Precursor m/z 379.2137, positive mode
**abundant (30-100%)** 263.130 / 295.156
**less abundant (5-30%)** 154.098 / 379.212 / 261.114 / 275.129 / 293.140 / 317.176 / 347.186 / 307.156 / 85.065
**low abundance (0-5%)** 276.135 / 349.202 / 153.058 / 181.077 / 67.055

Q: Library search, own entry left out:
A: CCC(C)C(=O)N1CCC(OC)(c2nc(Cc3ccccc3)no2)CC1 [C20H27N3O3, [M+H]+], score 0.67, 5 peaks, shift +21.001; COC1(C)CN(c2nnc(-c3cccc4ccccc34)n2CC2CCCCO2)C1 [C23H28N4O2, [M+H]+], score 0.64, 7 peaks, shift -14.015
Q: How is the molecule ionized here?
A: [M+H]+
Q: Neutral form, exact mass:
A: 378.2056
Q: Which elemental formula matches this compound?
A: C22H26N4O2
Q: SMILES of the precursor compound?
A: COC1CCN(c2nnc(-c3cccc4ccccc34)n2CC2CCOC2)C1
Q: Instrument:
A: Bruker timsTOF Pro 2
Q: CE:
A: 40 eV
Q: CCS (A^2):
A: 190.6
